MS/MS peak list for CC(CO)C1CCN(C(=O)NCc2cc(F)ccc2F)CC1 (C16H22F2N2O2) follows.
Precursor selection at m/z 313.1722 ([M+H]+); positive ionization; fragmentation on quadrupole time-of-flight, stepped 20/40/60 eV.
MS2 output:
s [30-100%]: 313.1731 [C16H23F2N2O2+] / 144.1395 [C8H18NO+] | m [5-30%]: 170.1187 [C9H16NO2+] / 127.0364 [C7H5F2+] / 126.1289 [C8H16N+] | w [0-5%]: 84.0813 [C5H10N+]
